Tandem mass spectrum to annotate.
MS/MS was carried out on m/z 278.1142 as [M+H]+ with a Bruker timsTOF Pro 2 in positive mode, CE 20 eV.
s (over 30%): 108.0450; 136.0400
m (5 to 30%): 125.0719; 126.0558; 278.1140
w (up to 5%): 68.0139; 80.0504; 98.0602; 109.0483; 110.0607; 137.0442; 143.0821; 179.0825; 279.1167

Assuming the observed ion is [M+H]+, M is 278.1142 - 1.0073 = 277.1069 Da.
Mass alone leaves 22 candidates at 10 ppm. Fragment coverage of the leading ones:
C10H16FN3O5 -1.7 ppm, 46%
C13H15N3O4 +2.4 ppm, 99%
C12H18F2NO2P +9.4 ppm, 84%
C10H19N3O4S -9.8 ppm, 46%
m/z 143.0821 unexplained by C12H18F2NO2P; explained by C13H15N3O4 as C6H11N2O2+.
Record: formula C13H15N3O4; mass accuracy +2.4 ppm; RDBE 8; chosen by fragment support.
MS2 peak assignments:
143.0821 C6H11N2O2+, loss of C7H5NO2
136.0400 C7H6NO2+, loss of C6H10N2O2
126.0558 C6H8NO2+, loss of C7H8N2O2
125.0719 C6H9N2O+, loss of C7H7NO3
110.0607 C6H8NO+, loss of C7H8N2O3
108.0450 C6H6NO+, loss of C7H10N2O3
Substructures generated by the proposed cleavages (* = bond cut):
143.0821 *NCCN1C(=O)CCC1=O
136.0400 *C(=O)c1conc1C1CC1
126.0558 *CCN1C(=O)CCC1=O
110.0607 *c1conc1C1CC1
Taken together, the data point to 3-cyclopropyl-N-[2-(2,5-dioxopyrrolidin-1-yl)ethyl]-1,2-oxazole-4-carboxamide (C13H15N3O4; O=C(NCCN1C(=O)CCC1=O)c1conc1C1CC1).
